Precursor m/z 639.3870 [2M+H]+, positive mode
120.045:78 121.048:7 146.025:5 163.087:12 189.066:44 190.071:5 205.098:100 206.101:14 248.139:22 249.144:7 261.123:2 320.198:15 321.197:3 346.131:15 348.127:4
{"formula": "C17H25N3O3", "name": "1-[4-(3,3-dimethylmorpholine-4-carbonyl)phenyl]-3-(propan-2-yl)urea", "smiles": "CC(C)NC(=O)Nc1ccc(C(=O)N2CCOCC2(C)C)cc1", "instrument": "Bruker timsTOF Pro 2", "collision_energy": "60 eV", "ccs": "261.8"}
